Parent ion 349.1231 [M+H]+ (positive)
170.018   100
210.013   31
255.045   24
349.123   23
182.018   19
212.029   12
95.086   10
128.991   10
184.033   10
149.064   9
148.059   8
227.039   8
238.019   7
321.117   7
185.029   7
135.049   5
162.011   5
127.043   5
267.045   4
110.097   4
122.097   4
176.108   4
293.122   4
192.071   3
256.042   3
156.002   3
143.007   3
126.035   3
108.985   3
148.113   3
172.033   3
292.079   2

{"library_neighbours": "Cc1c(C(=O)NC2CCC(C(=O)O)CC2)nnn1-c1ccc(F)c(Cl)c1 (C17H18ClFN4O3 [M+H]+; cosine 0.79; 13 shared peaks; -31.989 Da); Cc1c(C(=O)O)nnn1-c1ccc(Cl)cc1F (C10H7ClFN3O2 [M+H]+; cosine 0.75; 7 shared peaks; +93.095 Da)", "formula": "C17H18ClFN4O", "rdbe": "10", "groups": "amide; benzene ring; aryl fluoride; aryl chloride", "smiles": "Cc1c(C(=O)NCC2(C3CC3)CC2)nnn1-c1ccc(Cl)cc1F", "instrument": "Bruker timsTOF Pro 2", "collision_energy": "20/40/60 eV combined", "ccs": "182.7"}
